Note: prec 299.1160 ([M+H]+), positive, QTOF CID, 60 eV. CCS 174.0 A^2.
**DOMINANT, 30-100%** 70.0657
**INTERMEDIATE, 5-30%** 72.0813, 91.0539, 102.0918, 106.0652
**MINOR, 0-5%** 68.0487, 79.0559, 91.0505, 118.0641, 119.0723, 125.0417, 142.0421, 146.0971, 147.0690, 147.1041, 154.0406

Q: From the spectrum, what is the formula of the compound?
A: C14H19ClN2O3
Q: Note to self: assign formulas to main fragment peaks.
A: 106.0652 C7H8N+; 72.0813 C4H10N+; 70.0657 C4H8N+
Q: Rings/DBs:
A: 6
Q: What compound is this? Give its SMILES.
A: CCC(NCC(=O)Nc1ccc(C)cc1Cl)C(=O)OC
